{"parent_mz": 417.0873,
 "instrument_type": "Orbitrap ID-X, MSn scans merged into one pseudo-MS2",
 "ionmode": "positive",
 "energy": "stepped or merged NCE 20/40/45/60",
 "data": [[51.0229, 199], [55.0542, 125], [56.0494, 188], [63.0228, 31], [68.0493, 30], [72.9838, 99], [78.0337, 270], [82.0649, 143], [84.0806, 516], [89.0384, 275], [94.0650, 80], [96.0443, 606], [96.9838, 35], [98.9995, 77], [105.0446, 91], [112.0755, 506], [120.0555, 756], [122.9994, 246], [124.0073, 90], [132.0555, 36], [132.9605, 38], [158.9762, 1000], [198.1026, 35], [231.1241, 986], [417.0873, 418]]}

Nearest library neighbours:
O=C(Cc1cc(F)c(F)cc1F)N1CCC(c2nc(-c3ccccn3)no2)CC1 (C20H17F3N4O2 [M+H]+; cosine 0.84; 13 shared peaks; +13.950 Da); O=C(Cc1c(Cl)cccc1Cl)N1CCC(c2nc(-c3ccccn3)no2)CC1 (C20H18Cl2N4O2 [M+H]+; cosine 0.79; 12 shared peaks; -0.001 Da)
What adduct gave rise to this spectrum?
[M+H]+
Neutral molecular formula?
C20H18Cl2N4O2
RDBE:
13
Structure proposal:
O=C(Cc1ccc(Cl)c(Cl)c1)N1CCC(c2nc(-c3ccccn3)no2)CC1
